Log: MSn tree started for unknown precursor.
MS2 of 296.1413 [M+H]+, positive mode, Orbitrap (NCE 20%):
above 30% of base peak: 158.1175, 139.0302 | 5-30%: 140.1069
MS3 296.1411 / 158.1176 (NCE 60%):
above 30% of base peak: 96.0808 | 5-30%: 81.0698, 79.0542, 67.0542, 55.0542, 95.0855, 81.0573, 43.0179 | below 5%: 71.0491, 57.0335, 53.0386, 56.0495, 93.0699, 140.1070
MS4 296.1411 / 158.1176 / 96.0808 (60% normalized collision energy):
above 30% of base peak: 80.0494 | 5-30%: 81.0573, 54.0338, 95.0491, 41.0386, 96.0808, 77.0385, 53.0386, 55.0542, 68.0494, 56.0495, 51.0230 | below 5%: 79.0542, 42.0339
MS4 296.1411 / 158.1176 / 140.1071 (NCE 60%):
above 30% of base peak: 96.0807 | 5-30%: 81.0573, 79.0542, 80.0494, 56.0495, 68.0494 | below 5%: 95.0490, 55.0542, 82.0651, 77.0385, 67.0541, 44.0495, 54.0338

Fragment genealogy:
C14H19FN3O3+, minus C6H3FN2O gives C8H16NO2+, minus C2H6O2 gives C6H10N+
C14H19FN3O3+, minus C6H3FN2O gives C8H16NO2+, minus H2O gives C8H14NO+
Formula	C14H18FN3O3
Smiles	O=C(O)CCC1CCCN(C(=O)Nc2cncc(F)c2)C1
